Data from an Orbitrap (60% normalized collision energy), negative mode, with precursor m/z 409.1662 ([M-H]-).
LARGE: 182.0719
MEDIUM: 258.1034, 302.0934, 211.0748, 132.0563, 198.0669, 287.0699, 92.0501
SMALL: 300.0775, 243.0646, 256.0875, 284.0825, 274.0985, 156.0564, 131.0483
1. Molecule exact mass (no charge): 410.1743
2. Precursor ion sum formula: C25H21N4O2-
3. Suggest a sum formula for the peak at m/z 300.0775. C18H10N3O2-
4. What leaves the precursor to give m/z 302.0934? C7H9N
5. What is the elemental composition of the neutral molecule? C25H22N4O2
6. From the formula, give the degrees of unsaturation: 17
7. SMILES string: COc1ccccc1C1C(C(=O)Nc2ccccc2)=C(C)Nc2nc3ccccc3n21
8. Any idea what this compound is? 4-(2-methoxyphenyl)-2-methyl-N-phenyl-1,4-dihydropyrimido[1,2-a]benzimidazole-3-carboxamide
